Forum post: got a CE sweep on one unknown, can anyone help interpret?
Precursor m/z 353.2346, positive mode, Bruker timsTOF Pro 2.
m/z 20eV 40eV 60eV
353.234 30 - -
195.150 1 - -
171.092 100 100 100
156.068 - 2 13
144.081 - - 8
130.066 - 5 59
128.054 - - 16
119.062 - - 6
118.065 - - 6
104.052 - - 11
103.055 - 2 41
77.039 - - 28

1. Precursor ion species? [M+H]+
2. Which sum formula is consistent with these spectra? C21H28N4O
3. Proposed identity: N-(cyclopropylmethyl)-1-[(3-methyl-1-phenyl-1H-pyrazol-4-yl)methyl]piperidine-3-carboxamide
4. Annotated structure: Cc1nn(-c2ccccc2)cc1CN1CCCC(C(=O)NCC2CC2)C1
